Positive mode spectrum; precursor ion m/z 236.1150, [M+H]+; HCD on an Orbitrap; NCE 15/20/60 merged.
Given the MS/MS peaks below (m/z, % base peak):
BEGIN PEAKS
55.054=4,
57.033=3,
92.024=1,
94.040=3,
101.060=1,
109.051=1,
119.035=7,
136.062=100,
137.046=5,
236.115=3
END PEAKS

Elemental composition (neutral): C10H13N5O2
Structure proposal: Nc1ncnc2c1ncn2C1CCC(CO)O1
Known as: 2',3'-Dideoxyadenosine
